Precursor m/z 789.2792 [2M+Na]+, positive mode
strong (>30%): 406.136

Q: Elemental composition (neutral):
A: C18H20F3N3O3
Q: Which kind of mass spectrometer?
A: Bruker timsTOF Pro 2
Q: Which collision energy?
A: 20 eV
Q: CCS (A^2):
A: 255.9
